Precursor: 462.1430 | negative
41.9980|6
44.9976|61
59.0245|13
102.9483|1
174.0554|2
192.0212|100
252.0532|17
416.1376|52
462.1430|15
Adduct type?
[M+HCOO]-
Which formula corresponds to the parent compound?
C21H24ClN3O4
Molecular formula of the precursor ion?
C22H25ClN3O6-
What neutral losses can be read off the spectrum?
CH2O2 (formic acid from the adduct) to 416.1376
Best-matching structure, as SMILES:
COc1ccc(CCNC(=O)NC2CC(=O)N(c3ccc(Cl)cc3)C2)cc1OC
Instrument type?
Orbitrap ID-X
Energy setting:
NCE 15/20/60 merged
